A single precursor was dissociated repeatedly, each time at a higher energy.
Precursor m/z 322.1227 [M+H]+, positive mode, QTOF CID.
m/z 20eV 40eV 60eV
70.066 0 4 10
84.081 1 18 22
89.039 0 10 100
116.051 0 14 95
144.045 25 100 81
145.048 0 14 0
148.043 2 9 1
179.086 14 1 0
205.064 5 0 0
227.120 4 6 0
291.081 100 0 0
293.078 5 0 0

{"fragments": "291.081 C14H15N2O3S+, 144.045 C9H6NO+, 116.051 C8H6N+, 84.081 C5H10N+", "formula": "C15H19N3O3S", "smiles": "CNS(=O)(=O)CC1CCCN1C(=O)c1cc2ccccc2[nH]1"}
